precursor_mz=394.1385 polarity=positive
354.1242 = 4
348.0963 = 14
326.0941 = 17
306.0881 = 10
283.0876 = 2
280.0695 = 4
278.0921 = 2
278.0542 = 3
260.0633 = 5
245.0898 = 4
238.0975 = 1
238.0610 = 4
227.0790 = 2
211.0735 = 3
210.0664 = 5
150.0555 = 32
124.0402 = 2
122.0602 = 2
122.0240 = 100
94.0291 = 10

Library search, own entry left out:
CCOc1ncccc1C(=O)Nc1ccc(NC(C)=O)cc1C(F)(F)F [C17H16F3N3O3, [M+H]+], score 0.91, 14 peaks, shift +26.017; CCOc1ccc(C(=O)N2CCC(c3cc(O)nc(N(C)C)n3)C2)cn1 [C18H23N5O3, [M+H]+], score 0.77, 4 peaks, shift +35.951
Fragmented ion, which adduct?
[M+H]+
Monoisotopic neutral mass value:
393.1300
Chemical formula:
C19H18F3N3O3
Proposed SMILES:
CCOc1ncccc1C(=O)Nc1ccc(NC(=O)C2CC2)cc1C(F)(F)F
Which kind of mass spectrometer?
Bruker timsTOF Pro 2
Which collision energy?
40 eV
Collision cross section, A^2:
190.3
